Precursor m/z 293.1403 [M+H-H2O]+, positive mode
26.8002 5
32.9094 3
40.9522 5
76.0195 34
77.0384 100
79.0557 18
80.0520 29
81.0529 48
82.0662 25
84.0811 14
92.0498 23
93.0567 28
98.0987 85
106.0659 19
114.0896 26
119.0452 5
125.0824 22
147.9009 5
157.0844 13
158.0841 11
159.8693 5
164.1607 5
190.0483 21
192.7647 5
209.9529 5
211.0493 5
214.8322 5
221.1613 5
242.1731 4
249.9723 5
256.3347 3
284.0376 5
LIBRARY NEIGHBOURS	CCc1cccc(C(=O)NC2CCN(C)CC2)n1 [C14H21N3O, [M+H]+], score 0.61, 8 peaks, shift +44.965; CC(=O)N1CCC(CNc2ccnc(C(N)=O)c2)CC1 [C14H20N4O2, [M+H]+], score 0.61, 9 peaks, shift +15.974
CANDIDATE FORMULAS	C17H18N4O2 (+2.0 ppm), C13H26O6S (-4.6 ppm), C12H18F4N4O (+6.2 ppm), C13H24ClFN2O3 (-7.6 ppm); 33 CHNOPSFCl formulas within 10 ppm
FORMULA	C17H18N4O2
DIAGNOSTIC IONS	77.0384 = phenyl
RDBE	11
GROUPS	alcohol, aniline nitrogen, benzene ring, furan
SMILES	OCc1ccc(CNc2cccc(-c3nc(C4CC4)n[nH]3)c2)o1
INSTRUMENT	Bruker timsTOF Pro 2
COLLISION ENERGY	60 eV
CCS	173.3
